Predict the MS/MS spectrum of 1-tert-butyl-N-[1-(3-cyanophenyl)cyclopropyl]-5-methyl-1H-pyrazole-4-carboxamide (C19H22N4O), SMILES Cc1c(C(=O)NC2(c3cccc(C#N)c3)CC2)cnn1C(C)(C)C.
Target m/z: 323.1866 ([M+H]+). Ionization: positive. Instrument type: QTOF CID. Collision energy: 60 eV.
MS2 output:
dominant: [109.040 [C5H5N2O+],115.055 [C9H7+]]
intermediate: [82.028 [C4H4NO+],83.060 [C4H7N2+],116.051 [C8H6N+],140.050 [C10H6N+],142.065 [C10H8N+],159.092 [C10H11N2+]]
Ion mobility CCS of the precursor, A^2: 183.1
